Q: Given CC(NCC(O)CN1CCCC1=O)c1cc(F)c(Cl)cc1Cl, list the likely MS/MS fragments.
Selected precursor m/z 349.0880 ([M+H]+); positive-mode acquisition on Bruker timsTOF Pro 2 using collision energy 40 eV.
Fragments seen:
Abundant, over 30%: m/z 98.060, 142.087, 190.983
Less abundant, 5 to 30%: m/z 70.065, 86.060, 120.037, 155.007
Low abundance, up to 5%: m/z 141.102, 170.978
Ion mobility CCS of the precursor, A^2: 176.0
